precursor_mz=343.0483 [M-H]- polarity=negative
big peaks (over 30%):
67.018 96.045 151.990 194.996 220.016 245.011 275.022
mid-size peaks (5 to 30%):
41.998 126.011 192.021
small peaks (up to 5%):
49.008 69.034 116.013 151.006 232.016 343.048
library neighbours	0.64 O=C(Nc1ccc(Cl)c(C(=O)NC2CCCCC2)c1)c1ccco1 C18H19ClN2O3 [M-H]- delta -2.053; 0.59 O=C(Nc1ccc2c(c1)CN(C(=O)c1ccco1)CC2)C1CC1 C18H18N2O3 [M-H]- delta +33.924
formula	C17H13ClN2O4
fragments	275.022 C13H8ClN2O3-, 245.011 C12H6ClN2O2-, 220.016 C11H7ClNO2-, 194.996 C8H4ClN2O2-, 151.990 C7H3ClNO-, 96.045 C5H6NO-, 67.018 C4H3O-, 41.998 CNO-
smiles	O=C(Nc1ccc(Cl)cc1C(=O)NCc1ccco1)c1ccco1
instrument	Orbitrap ID-X
collision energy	45% (normalized)
